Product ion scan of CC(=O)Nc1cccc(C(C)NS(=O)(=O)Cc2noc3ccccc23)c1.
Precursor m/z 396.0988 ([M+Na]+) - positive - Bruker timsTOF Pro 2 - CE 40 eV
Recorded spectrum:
91.054:3[C7H7+] 92.052:3 120.083:34 162.092:53[C10H12NO+] 171.063:7 172.071:3 184.072:18 185.069:100[C9H10N2NaO+] 186.086:4 199.084:23[C10H12N2NaO+] 199.090:4[C9H15N2OS+] 200.094:3 201.101:3 235.013:2 235.019:4 396.100:27[C18H19N3NaO4S+]
